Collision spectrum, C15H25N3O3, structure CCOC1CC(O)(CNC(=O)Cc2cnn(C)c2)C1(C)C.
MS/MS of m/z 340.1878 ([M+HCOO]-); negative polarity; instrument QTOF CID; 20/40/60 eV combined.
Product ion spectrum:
0-5%	121.040 [C6H5N2O-] 340.186 179.070 [C10H11O3-]
5-30%	126.093 [C7H12NO-] 172.134 [C9H18NO2-]
30-100%	294.182 [C15H24N3O3-] 248.141 [C13H18N3O2-] 178.062 [C8H8N3O2-]
